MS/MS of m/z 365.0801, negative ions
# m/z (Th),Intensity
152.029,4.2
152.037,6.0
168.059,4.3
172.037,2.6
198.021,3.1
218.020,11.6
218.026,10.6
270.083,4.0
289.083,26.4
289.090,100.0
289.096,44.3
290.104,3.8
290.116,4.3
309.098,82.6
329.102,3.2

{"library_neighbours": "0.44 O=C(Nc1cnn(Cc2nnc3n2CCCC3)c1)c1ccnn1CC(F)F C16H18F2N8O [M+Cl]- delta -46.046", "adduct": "[M+Cl]-", "candidate_formulas": "C14H14F4N4O (+1.0 ppm), C13H19ClN4O4 (+3.7 ppm), C12H19N4O5P (+4.2 ppm), C12H27O4PS2 (+5.6 ppm), C10H23ClN4O4S (-6.5 ppm); 72 CHNOPSFCl formulas within 10 ppm", "formula": "C14H14F4N4O", "fragments": "329.102 C14H13F4N4O-, 309.098 C14H12F3N4O-, 289.090 C14H11F2N4O-", "neutral_losses": "ClH (hydrogen chloride) to 329.102", "smiles": "Cc1cc(NC(=O)NC(c2ccc(F)cc2)C(F)(F)F)n(C)n1", "name": "3-(1,3-dimethyl-1H-pyrazol-5-yl)-1-[2,2,2-trifluoro-1-(4-fluorophenyl)ethyl]urea", "instrument": "Bruker timsTOF Pro 2", "collision_energy": "20 eV", "ccs": "179.2"}
